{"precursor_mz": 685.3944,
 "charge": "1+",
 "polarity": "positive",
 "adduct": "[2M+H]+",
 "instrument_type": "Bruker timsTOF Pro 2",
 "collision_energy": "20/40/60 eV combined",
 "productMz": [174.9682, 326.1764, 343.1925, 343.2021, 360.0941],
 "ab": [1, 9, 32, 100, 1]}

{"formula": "C20H26N2O3", "fragments": "343.2021 C20H27N2O3+; 326.1764 C20H24NO3+", "smiles": "O=C(O)c1ccc2[nH]cc(C3CCN(CC4CCCOC4)CC3)c2c1"}
